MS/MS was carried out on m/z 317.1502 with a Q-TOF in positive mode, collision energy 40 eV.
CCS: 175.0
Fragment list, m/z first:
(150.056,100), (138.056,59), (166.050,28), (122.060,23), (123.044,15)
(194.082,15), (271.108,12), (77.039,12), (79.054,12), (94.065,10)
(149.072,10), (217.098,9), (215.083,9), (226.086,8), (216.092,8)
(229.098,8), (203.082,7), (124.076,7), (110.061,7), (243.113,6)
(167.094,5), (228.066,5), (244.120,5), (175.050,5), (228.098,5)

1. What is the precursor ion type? [M+H]+
2. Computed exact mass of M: 316.1423
3. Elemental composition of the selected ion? C17H21N2O4+
4. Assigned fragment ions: 271.108 C15H15N2O3+; 194.082 C10H12NO3+; 166.050 C8H8NO3+; 150.056 C8H8NO2+; 138.056 C7H8NO2+; 123.044 C7H7O2+; 122.060 C7H8NO+; 77.039 C6H5+
5. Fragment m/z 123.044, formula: C7H7O2+
6. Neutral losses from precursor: C2H6O (ethanol) to 271.108
7. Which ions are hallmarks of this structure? 77.039 = phenyl
8. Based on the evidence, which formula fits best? C17H20N2O4
9. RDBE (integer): 9
10. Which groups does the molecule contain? amide; methoxy; benzene ring
11. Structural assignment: CCOc1ccc(OC)cc1NC(=O)c1noc2c1CCCC2
12. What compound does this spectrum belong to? N-(2-ethoxy-5-methoxyphenyl)-4,5,6,7-tetrahydro-1,2-benzoxazole-3-carboxamide
